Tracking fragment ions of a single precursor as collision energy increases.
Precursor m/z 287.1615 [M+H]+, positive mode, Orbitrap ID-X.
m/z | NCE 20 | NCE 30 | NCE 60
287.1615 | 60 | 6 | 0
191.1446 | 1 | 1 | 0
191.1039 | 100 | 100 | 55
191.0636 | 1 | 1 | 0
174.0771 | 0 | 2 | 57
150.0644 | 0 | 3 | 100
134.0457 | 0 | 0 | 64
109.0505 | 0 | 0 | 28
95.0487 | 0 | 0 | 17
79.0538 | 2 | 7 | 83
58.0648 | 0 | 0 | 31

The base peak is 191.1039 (C8H11N6+) when the collision energy is low and 150.0644 (C5H6N6+) when it is high.
fragments: 191.1039 C8H11N6+, 174.0771 C8H8N5+, 150.0644 C5H6N6+, 134.0457 C5H4N5+, 95.0487 C6H7O+, 79.0538 C6H7+, 58.0648 C3H8N+
formula: C14H18N6O
class: Nucleoside and nucleotide analogues / Cyclopentyl nucleosides
name: abacavir
smiles: Nc1nc(NC2CC2)c2ncn(C3C=CC(CO)C3)c2n1
